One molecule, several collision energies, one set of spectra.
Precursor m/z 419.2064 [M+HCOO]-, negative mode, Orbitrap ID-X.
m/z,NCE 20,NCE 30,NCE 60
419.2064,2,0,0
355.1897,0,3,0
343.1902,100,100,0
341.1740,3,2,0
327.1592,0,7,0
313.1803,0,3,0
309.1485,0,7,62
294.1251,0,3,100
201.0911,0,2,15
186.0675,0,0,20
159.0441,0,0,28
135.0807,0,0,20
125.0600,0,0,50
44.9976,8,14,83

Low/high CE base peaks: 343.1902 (C21H27O4-) / 294.1251 (C19H18O3-).
Formula	C22H30O5
Class	Lipids and lipid-like molecules > Steroids and steroid derivatives > Hydroxysteroids
Smiles	CC1CC2C(C(O)CC3(C)C2CCC3(O)C(=O)CO)C2(C)C=CC(=O)C=C12
Name	methylprednisolone
